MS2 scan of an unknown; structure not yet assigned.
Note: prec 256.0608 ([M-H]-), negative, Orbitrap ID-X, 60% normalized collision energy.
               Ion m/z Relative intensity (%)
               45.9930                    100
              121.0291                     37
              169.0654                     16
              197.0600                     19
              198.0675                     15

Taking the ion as [M-H]-, the neutral mass is 256.0608 + 1.0073 = 257.0681 Da.
Candidate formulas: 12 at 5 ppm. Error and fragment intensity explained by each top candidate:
C9H12ClN5O2 +0.5 ppm, 92%
C8H12N5O3P +1.2 ppm, 81%
C14H11NO4 -2.8 ppm, 100%
C6H13ClFN5O3 -4.0 ppm, 92%
Final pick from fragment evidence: C14H11NO4, at -2.8 ppm, RDBE 10.
Observed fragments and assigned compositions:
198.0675 C13H10O2-, loss of CNO2
197.0600 C13H9O2-, loss of CHNO2
121.0291 C7H5O2-, loss of C7H5NO2
45.9930 NO2-, loss of C14H10O2
Here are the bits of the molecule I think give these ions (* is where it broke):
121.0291 *c1cc(*)c(O)c(C=O)c1
Final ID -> O=Cc1cc(Cc2ccccc2)cc([N+](=O)[O-])c1O | C14H11NO4
Remember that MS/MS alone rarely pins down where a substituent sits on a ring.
